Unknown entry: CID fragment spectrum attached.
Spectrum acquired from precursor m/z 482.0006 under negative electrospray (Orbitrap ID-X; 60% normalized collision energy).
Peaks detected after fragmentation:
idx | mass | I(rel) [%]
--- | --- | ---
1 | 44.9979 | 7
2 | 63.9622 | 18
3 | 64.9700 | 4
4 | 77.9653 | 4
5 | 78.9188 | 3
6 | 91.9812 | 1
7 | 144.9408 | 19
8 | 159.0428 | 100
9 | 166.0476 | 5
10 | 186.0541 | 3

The [M+HCOO]- assignment implies a neutral mass of 482.0006 - 44.9982 = 437.0024 Da.
The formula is C15H15BrF3N3O2S (+0.8 ppm, RDBE 8).
Diagnostic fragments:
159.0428 C8H6F3-, loss of C8H10BrN3O4S
144.9408 C3H2BrN2-, loss of C13H14F3NO4S
78.9188 Br-, loss of C16H16F3N3O4S; bromide
77.9653 NO2S-, loss of C16H16BrF3N2O2
64.9700 HO2S-, loss of C16H15BrF3N3O2
63.9622 O2S-, loss of C16H16BrF3N3O2
Spectrum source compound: O=S(=O)(Cc1ccc(C(F)(F)F)cc1)N1CC(Cn2cc(Br)cn2)C1, C15H15BrF3N3O2S.
